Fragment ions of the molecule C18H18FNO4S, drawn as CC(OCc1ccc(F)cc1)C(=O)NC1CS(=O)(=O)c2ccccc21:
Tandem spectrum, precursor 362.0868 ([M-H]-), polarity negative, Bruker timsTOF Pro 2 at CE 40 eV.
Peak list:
72.046: 0.15 <C3H6NO->
77.041: 0.12
95.031: 1.00 <C6H4F->
101.041: 0.16
116.051: 0.30 <C8H6N->
117.035: 0.22 <C8H5O->
118.066: 0.90 <C8H8N->
119.050: 0.26 <C8H7O->
121.030: 0.11
125.041: 0.21 <C7H6FO->
137.006: 0.16 <C7H5OS->
142.067: 0.18 <C10H8N->
153.002: 0.08 <C7H5O2S->
165.001: 0.08 <C8H5O2S->
172.076: 0.24 <C11H10NO->
180.013: 0.31 <C8H6NO2S->
Ion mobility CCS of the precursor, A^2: 185.4
